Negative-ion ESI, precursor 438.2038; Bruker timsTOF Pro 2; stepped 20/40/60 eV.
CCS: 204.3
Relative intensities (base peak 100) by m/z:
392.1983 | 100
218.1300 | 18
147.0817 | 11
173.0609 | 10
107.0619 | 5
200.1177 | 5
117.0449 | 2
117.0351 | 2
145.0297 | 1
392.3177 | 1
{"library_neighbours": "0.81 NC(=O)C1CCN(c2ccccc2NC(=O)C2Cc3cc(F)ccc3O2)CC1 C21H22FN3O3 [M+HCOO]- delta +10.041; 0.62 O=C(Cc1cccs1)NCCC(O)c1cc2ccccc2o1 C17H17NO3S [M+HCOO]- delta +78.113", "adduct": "[M+HCOO]-", "neutral_mass": "393.2052", "candidate_formulas": "C23H27N3O3 (+0.9 ppm), C12H30ClF2N7O3 (-2.7 ppm), C12H29F2N5O7 (+5.3 ppm), C20H37Cl2NS (+8.2 ppm); 61 CHNOPSFCl formulas within 10 ppm", "formula": "C23H27N3O3", "fragments": "392.1983 C23H26N3O3-, 218.1300 C12H16N3O-, 200.1177 C12H14N3-, 173.0609 C11H9O2-, 147.0817 C10H11O-, 107.0619 C6H7N2-", "rdbe": "12", "groups": "amide; aniline nitrogen; benzene ring; piperidine", "smiles": "NC(=O)C1CCN(c2ccccc2NC(=O)CC2CCOc3ccccc32)CC1"}
